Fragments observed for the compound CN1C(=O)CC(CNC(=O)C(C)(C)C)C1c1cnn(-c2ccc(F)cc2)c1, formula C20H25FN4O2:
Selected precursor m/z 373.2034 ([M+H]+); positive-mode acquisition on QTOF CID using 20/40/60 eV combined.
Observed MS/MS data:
> 30 %: 110.061, 213.083, 260.120, 272.120. 5–30 %: 200.074, 201.083, 215.098, 241.077.
